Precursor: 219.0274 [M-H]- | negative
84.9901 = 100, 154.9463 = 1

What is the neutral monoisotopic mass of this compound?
220.0347
Give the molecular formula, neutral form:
C9H7F3O3
Can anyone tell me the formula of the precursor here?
C9H6F3O3-
Determine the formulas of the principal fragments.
84.9901 CF3O-
Degree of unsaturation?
5
Can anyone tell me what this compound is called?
3-(Trifluoromethoxy)phenylacetic Acid
In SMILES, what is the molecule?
O=C(O)Cc1cccc(OC(F)(F)F)c1
Which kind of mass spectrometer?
Orbitrap ID-X
Which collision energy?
NCE 60
